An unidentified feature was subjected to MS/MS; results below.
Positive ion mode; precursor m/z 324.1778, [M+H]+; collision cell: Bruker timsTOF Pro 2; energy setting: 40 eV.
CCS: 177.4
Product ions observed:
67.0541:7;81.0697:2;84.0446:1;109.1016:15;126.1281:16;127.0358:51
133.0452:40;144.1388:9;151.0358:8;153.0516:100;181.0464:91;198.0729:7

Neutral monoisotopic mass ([M+H]+): 324.1778 - 1.0073 = 323.1705 Da
Exam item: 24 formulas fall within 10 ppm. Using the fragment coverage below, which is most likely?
C18H23F2NO2 +2.6 ppm, 99%
C8H21F4N7O2 +3.8 ppm, 29%
C12H25N3O7 +3.9 ppm, 44%
C11H20F3N7O +7.4 ppm, 28%
m/z 133.0452 -> C9H6F+ (from C18H23F2NO2); no match within C12H25N3O7.
Scoring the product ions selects C18H23F2NO2 (mass error +2.6 ppm, RDBE 7).
Which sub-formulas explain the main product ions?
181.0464 C10H7F2O+, loss of C8H17NO
153.0516 C9H7F2+, loss of C9H17NO2
133.0452 C9H6F+, loss of C9H18FNO2
127.0358 C7H5F2+, loss of C11H19NO2
126.1281 C8H16N+, loss of C10H8F2O2
Interpreted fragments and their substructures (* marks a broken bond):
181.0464 *C(=O)C1CC1c1c(F)cccc1F
153.0516 *C1CC1c1c(F)cccc1F
127.0358 *C(*)c1c(F)cccc1F
126.1281 *CC1(CN*)CCCCC1
Name: 2-(2,6-difluorophenyl)-N-{[1-(hydroxymethyl)cyclohexyl]methyl}cyclopropane-1-carboxamide; Formula: C18H23F2NO2; SMILES: O=C(NCC1(CO)CCCCC1)C1CC1c1c(F)cccc1F
